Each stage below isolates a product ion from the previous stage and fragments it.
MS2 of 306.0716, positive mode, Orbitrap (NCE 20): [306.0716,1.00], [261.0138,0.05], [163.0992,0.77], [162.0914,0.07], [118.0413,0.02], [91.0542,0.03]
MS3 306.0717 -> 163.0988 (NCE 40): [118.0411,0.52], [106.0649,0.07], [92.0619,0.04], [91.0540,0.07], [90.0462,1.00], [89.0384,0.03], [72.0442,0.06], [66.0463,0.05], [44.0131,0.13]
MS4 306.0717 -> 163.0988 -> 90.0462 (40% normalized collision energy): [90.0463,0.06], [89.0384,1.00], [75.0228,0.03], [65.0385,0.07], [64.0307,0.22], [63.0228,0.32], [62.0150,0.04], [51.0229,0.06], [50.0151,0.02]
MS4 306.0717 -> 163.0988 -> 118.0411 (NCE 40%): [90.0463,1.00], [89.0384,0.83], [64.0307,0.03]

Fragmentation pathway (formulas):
C16H17ClNOS+ -(C6H4ClS)-> C10H13NO+ -(C3H7NO)-> C7H6+
C16H17ClNOS+ -(C6H4ClS)-> C10H13NO+ -(C2H7N)-> C8H6O+
Adduct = [M+H]+
Formula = C16H16ClNOS
Smiles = C(C)NC(=O)c1ccc(CSc2ccc(Cl)cc2)cc1
